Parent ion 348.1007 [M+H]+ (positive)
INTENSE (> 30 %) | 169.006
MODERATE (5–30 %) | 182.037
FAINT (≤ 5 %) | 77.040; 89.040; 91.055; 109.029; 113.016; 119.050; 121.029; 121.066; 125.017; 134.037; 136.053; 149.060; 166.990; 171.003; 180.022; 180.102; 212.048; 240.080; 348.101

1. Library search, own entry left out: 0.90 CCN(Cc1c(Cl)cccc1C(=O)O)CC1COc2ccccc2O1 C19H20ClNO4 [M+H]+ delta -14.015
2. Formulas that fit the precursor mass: C18H18ClNO4 (+2.8 ppm), C10H22ClN3O6S (+4.7 ppm), C8H13F4N7O4 (-8.9 ppm); 88 CHNOPSFCl formulas within 10 ppm
3. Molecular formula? C18H18ClNO4
4. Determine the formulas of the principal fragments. 182.037 C9H9ClNO+, 180.102 C10H14NO2+, 169.006 C8H6ClO2+, 149.060 C9H9O2+, 121.029 C7H5O2+, 119.050 C8H7O+
5. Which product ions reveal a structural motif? 91.055 = benzyl/tropylium; 77.040 = phenyl
6. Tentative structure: OC(=O)c1cccc(Cl)c1CN(C)CC1COc2ccccc2O1
7. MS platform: Bruker timsTOF Pro 2
8. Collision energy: 40 eV
9. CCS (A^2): 166.6
